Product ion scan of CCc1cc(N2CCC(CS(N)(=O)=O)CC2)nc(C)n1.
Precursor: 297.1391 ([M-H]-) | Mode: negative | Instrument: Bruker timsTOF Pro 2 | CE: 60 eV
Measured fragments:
61.970 105 NOS-
63.963 292 O2S-
78.035 51 C5H4N-
78.973 818 HNO2S-
79.982 999 H2NO2S-
121.066 42
183.010 23
Ion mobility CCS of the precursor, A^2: 183.4
